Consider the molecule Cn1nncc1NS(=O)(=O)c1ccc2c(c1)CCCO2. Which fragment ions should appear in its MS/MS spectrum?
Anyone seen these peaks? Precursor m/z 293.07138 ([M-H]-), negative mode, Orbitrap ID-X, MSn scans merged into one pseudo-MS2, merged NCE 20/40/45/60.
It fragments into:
63.96223  331, 121.02952  38, 133.06587  101, 147.04510  24, 153.00135  28, 197.02743  811, 293.07050  999
